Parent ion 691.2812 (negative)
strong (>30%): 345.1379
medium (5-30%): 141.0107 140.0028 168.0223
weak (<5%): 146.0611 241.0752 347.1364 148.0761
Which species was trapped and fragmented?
[2M-H]-
Neutral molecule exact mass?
346.1448
Molecular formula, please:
C19H23ClN2O2
Groups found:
amide; phenol; tertiary amine; benzene ring; aryl chloride
Annotated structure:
CC(c1ccccc1)N(C)C(=O)CN(C)Cc1cc(O)ccc1Cl
Record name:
2-{[(2-chloro-5-hydroxyphenyl)methyl](methyl)amino}-N-methyl-N-(1-phenylethyl)acetamide
MS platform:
Bruker timsTOF Pro 2
Collision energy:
60 eV
Collision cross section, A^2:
257.0
